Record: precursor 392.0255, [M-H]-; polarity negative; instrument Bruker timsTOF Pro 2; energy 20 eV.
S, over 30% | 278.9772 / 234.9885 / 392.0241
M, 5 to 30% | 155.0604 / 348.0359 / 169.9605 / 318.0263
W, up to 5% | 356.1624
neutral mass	393.0324
formula	C16H16BrN3O4
fragments	348.0359 C15H15BrN3O2-, 318.0263 C14H13BrN3O-, 234.9885 C10H8BrN2-, 155.0604 C10H7N2-
smiles	Cc1c(C(=O)N2CCOCC2C(=O)O)cnn1-c1cccc(Br)c1
